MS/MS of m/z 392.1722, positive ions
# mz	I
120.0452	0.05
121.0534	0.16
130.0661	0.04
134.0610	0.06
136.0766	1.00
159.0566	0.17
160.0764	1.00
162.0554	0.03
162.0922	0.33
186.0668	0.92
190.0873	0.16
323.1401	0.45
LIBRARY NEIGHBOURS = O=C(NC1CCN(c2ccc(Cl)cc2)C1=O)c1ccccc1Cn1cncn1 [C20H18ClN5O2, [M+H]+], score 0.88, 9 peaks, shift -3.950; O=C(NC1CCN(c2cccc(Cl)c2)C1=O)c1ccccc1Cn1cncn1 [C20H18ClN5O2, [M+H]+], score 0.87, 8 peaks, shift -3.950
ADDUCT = [M+H]+
NEUTRAL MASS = 391.1644
FORMULA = C21H21N5O3
PRECURSOR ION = C21H22N5O3+
FRAGMENTS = 323.1401 C19H19N2O3+, 186.0668 C10H8N3O+, 162.0922 C10H12NO+, 160.0764 C10H10NO+, 136.0766 C8H10NO+
SMILES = COc1ccccc1N1CCC(NC(=O)c2ccccc2Cn2cncn2)C1=O
NAME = N-[1-(2-methoxyphenyl)-2-oxopyrrolidin-3-yl]-2-[(1H-1,2,4-triazol-1-yl)methyl]benzamide
INSTRUMENT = Bruker timsTOF Pro 2
COLLISION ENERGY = 40 eV
CCS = 188.2
